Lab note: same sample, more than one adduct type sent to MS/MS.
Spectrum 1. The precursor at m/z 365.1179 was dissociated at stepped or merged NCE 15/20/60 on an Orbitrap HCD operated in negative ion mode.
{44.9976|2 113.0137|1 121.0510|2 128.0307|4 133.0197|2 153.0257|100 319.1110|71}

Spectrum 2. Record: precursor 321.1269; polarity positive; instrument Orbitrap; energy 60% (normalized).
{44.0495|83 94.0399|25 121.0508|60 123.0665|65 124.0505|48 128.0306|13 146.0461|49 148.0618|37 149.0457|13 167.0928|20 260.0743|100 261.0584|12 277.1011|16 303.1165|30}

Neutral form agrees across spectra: 320.1197 from 365.1179 as [M+HCOO]-; 320.1196 from 321.1269 as [M+H]+.
1. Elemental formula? C14H14F2N6O
2. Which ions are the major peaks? from the [M+HCOO]- precursor, 319.1110 C14H13F2N6O-
3. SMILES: Cn1ncc2c(NCCO)nc(Nc3ccc(F)c(F)c3)nc21
